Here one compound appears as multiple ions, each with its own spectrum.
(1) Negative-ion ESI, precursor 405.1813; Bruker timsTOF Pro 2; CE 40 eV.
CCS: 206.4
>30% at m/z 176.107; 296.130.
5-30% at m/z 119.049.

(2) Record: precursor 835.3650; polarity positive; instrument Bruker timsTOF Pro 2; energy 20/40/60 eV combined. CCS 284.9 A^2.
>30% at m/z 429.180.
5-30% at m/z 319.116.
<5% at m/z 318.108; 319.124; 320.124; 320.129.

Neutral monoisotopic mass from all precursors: 406.1886 from 405.1813 as [M-H]-; 406.1879 from 835.3650 as [2M+Na]+.
{"formula": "C24H26N2O4", "fragments": "from the [M-H]- precursor, 296.130 C18H18NO3-; 176.107 C11H14NO-; 119.049 C8H7O-", "name": "4-(1-{2-[(3,5-dimethyl-1,2-oxazol-4-yl)methoxy]benzoyl}piperidin-4-yl)phenol", "smiles": "Cc1noc(C)c1COc1ccccc1C(=O)N1CCC(c2ccc(O)cc2)CC1"}
